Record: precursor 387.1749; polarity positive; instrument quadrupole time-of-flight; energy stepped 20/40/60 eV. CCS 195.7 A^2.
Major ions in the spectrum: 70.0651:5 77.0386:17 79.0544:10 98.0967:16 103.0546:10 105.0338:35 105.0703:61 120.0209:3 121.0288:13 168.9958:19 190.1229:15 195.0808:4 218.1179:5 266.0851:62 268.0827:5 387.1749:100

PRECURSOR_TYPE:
[M+H]+
Molecular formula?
C21H26N2O3S
Compound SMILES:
O=C(NCCc1ccccc1)c1cccc(S(=O)(=O)N2CCCCCC2)c1
Identified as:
3-(azepane-1-sulfonyl)-N-(2-phenylethyl)benzamide
